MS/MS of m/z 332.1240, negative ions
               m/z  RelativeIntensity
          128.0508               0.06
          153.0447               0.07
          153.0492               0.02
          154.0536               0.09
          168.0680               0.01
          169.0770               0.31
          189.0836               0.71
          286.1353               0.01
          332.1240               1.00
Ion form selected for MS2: [M-H]-. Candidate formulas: C17H20FN3OS (+0.5 ppm), C8H21ClFN7O4 (-4.4 ppm), C9H25ClN5O4P (-6.0 ppm); 53 CHNOPSFCl formulas within 10 ppm. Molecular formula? C17H20FN3OS. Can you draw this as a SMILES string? c1(C(=O)NC2CCSCC2)ccc(-n2nc(C)cc2C)c(F)c1. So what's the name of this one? 4-(3,5-dimethyl-1H-pyrazol-1-yl)-3-fluoro-N-(thian-4-yl)benzamide. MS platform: Bruker timsTOF Pro 2. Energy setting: 20/40/60 eV combined. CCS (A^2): 188.5.
